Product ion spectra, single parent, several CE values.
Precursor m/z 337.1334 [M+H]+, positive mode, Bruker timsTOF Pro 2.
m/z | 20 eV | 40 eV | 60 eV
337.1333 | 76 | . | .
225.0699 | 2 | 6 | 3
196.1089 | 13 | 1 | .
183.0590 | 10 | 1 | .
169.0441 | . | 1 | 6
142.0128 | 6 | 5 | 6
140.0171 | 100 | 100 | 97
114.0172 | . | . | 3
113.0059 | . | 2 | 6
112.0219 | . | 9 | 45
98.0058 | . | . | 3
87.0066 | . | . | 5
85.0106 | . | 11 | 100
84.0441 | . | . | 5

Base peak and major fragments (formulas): 196.1089 C9H14N3O2+; 140.0171 C6H6NOS+; 112.0219 C5H6NS+. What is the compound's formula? C15H20N4O3S. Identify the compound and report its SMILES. CCc1ncsc1C(=O)N1CCOC(c2nnc(C(C)C)o2)C1.
